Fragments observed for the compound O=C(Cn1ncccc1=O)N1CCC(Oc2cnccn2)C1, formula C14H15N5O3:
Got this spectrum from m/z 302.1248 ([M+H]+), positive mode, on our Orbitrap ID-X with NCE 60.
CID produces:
above 30% of base peak:
70.0648 [C4H8N+]	97.0392 [C4H5N2O+]	109.0392 [C5H5N2O+]
5-30%:
81.0443 [C4H5N2+]	127.0498	137.0342 [C6H5N2O2+]
